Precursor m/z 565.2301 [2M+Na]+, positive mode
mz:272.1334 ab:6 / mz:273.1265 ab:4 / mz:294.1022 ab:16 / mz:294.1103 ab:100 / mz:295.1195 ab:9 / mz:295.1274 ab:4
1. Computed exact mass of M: 271.1208
2. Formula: C16H17NO3
3. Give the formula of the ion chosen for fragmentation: C32H34N2NaO6+
4. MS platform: Bruker timsTOF Pro 2
5. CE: 20 eV
6. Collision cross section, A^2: 243.3
